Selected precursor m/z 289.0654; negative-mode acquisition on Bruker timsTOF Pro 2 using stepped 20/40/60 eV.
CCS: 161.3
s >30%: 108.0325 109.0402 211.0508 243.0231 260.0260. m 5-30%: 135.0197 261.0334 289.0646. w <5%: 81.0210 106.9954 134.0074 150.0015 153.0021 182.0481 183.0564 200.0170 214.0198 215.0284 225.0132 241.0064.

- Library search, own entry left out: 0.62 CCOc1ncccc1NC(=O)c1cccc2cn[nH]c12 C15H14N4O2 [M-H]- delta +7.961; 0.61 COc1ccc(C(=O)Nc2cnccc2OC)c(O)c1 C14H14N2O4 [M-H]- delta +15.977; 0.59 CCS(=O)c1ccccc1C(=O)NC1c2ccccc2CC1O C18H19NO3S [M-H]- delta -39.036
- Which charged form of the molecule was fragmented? [M-H]-
- What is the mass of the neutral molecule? 290.0725
- Formula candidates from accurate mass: C14H14N2O3S (+0.6 ppm), C15H7FN6 (+3.6 ppm), C10H13F2N4O2P (-6.0 ppm), C9H20FO5PS (-9.1 ppm), C7H14F3N4O3P (-9.9 ppm); 57 CHNOPSFCl formulas within 10 ppm
- What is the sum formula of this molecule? C14H14N2O3S
- SMILES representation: CCS(=O)c1ccccc1C(=O)Nc1ncccc1O
